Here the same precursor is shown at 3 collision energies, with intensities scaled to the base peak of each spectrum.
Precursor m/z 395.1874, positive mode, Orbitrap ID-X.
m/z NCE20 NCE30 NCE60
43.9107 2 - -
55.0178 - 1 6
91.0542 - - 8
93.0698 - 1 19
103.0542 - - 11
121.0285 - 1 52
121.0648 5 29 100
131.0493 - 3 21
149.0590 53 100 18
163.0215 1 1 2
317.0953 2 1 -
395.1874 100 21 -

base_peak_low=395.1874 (C22H24FN4O2+); base_peak_high=121.0648 (C8H9O+)
- Fragmented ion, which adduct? [M+H]+
- Major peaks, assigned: 149.0590 C9H9O2+, 131.0493 C9H7O+, 121.0648 C8H9O+, 121.0285 C7H5O2+, 103.0542 C8H7+, 93.0698 C7H9+
- Suggest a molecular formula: C22H23FN4O2
- Please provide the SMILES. CCOc1ccccc1C(=O)N1CCN(c2nccn2-c2ccccc2F)CC1
